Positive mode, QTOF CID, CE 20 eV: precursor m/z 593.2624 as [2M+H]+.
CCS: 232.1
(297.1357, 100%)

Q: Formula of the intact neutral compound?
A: C16H16N4O2
Q: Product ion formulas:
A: 297.1357 C16H17N4O2+
